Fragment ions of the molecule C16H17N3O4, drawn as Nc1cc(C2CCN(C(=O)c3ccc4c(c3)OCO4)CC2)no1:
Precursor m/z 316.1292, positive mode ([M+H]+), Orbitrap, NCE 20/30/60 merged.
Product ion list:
Big peaks (30-100%): [149.023 [C8H5O3+]]
Mid-size peaks (5-30%): [65.038 [C5H5+] 121.028 [C7H5O2+] 316.129 [C16H18N3O4+]]
Small peaks (0-5%): [139.039 151.086 [C8H11N2O+]]
